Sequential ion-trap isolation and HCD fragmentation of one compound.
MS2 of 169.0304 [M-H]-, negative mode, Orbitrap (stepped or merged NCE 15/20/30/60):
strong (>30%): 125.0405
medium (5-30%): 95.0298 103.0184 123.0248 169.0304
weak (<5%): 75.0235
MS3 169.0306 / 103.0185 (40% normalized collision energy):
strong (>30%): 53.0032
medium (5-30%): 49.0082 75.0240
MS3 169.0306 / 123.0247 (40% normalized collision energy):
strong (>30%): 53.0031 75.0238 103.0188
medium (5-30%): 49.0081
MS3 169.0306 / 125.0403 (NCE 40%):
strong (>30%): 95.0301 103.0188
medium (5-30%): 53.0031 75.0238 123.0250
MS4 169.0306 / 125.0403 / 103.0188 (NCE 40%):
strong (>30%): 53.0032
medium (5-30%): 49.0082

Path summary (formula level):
C8H6FO3-, minus CH3FO2 gives C7H3O-
C8H6FO3-, minus CH2O2 gives C7H4FO-
C8H6FO3-, minus CO2 gives C7H6FO-, minus FH3 gives C7H3O-
Formula	C8H7FO3
Smiles	OC(=O)C(O)c1ccc(F)cc1
Name	4-Fluoromandelic acid
